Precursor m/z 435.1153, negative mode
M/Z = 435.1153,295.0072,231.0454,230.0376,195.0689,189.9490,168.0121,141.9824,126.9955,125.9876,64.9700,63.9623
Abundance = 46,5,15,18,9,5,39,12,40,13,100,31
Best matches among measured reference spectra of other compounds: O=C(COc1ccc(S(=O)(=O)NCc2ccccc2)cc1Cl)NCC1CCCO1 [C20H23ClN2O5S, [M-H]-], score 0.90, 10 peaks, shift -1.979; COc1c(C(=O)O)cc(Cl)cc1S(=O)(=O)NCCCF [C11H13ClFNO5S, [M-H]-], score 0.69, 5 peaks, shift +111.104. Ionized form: [M-H]-. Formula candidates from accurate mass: C21H25ClN2O4S (+0.5 ppm), C12H18F6N8OS (-0.6 ppm), C20H23ClFN4O2P (-1.2 ppm), C12H29N4O7PS2 (+2.4 ppm), C15H25F4N2O4PS (+3.9 ppm); 132 CHNOPSFCl formulas within 5 ppm. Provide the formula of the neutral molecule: C21H25ClN2O4S. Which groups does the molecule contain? amide, sulfonamide, benzene ring, aryl chloride. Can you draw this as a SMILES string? O=C(COc1ccc(S(=O)(=O)NCc2ccccc2)cc1Cl)N1CCCCCC1. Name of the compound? 4-[2-(1-azepanyl)-2-oxoethoxy]-N-benzyl-3-chlorobenzenesulfonamide. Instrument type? Orbitrap ID-X, MSn scans merged into one pseudo-MS2. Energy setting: merged NCE 20/40/45/60.
